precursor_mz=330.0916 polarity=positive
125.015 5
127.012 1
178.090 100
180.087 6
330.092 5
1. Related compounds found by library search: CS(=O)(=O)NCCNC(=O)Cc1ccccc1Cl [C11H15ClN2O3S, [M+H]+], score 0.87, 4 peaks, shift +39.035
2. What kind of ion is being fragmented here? [M+H]+
3. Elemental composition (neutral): C15H20ClNO3S
4. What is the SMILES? C1(N(C)C(=O)Cc2cccc(Cl)c2)CCCC1S(C)(=O)=O
5. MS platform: Bruker timsTOF Pro 2
6. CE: 20 eV
7. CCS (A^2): 171.4
